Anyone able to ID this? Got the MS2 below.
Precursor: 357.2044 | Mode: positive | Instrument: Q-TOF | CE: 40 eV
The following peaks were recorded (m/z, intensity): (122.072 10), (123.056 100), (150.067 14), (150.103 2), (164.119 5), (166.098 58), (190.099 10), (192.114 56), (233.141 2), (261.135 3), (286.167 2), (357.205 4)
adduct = [M+H]+
neutral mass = 356.1961
precursor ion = C18H25N6O2+
fragments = 192.114 C10H14N3O+; 166.098 C8H12N3O+; 123.056 C6H7N2O+
formula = C18H24N6O2
rdbe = 10
groups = amide, aniline nitrogen, morpholine, pyrrolidine, pyrazole, pyrimidine
smiles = Cc1cc(C(=O)N2CCOC(c3ccnc(N4CCCC4)n3)C2)n(C)n1
